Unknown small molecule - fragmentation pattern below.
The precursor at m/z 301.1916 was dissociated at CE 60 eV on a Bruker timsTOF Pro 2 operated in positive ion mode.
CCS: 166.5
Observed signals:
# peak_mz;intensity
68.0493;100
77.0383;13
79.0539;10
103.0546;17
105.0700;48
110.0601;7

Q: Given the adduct [M+H]+, what is the neutral mass? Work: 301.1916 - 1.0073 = 300.1843 Da.
Elemental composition C18H24N2O2 (+1.8 ppm, RDBE 8), picked from 17 formulas within 10 ppm.
So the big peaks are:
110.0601 C6H8NO+, loss of C12H17NO
105.0700 C8H9+, loss of C10H16N2O2
103.0546 C8H7+, loss of C10H18N2O2
79.0539 C6H7+, loss of C12H18N2O2
77.0383 C6H5+, loss of C12H20N2O2; phenyl
68.0493 C4H6N+, loss of C14H19NO2
Bond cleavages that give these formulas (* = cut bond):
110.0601 *Cc1c(C)noc1C
105.0700 *CCc1ccccc1
103.0546 *CCc1ccccc1
79.0539 *c1ccccc1
This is N-[(3,5-dimethyl-1,2-oxazol-4-yl)methyl]-N-(2-phenylethyl)oxolan-3-amine (C18H24N2O2): Cc1noc(C)c1CN(CCc1ccccc1)C1CCOC1
